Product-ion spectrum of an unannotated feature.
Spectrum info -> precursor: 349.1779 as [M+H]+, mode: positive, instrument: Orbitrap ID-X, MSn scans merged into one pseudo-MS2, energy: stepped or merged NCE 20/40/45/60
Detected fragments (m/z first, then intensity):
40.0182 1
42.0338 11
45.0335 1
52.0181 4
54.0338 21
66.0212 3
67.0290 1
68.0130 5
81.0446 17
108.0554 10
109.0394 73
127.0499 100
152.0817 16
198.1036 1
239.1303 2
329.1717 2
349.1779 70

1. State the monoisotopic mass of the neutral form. 348.1710
2. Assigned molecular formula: C16H21FN6O2
3. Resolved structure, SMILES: CC(C)c1nc(N2CCN(C(=O)c3cn(C)cn3)CC2)[nH]c(=O)c1F
